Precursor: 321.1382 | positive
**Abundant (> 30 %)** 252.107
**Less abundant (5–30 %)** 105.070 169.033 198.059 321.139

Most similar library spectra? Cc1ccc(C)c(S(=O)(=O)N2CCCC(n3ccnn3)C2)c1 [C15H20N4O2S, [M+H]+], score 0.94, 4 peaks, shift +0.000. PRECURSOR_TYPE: [M+H]+. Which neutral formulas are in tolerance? C15H20N4O2S (+0.7 ppm), C12H24ClF3N2S (+2.6 ppm), C12H21FN4O3S (-2.9 ppm), C13H25N2O3PS (-4.5 ppm), C12H22Cl2N6 (+8.2 ppm); 47 CHNOPSFCl formulas within 10 ppm. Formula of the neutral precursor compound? C15H20N4O2S. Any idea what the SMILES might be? Cc1ccc(S(=O)(=O)N2CCCC(n3ccnn3)C2)c(C)c1. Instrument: Bruker timsTOF Pro 2. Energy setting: 20 eV. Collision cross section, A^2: 173.1.
